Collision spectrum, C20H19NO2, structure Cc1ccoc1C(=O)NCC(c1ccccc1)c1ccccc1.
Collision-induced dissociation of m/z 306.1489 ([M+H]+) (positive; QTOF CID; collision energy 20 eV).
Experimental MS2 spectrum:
Minor, ≤ 5 %	103.055 [C8H7+] 166.078 [C13H10+]
Moderate, 5–30 %	126.055 [C6H8NO2+] 228.102 [C14H14NO2+]
Major, > 30 %	109.029 [C6H5O2+] 181.102 [C14H13+] 306.150 [C20H20NO2+]
